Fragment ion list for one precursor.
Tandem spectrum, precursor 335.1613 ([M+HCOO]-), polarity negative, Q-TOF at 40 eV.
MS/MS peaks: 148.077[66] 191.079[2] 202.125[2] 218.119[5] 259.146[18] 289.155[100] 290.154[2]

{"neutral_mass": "290.1630", "precursor_ion": "C17H23N2O5-", "fragments": "289.155 C16H21N2O3-, 259.146 C15H19N2O2-, 148.077 C9H10NO-", "neutral_losses": "CH2O2 (formic acid from the adduct) to 289.155", "formula": "C16H22N2O3", "rdbe": "7", "groups": "amide, benzene ring", "smiles": "CC(=O)NCc1ccc(C(=O)NC2COCC2(C)C)cc1"}
